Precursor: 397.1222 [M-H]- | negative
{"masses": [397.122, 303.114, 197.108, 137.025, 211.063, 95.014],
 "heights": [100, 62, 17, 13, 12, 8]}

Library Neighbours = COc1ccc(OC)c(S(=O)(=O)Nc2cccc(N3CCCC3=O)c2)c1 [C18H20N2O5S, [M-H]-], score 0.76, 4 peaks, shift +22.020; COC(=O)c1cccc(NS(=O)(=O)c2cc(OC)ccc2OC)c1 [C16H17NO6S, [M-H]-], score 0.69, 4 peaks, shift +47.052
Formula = C21H22N2O4S
Smiles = COc1ccc(OC)c(S(=O)(=O)Nc2cccc(CCc3ccccn3)c2)c1
Instrument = Orbitrap ID-X
Collision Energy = merged NCE 20/45/60
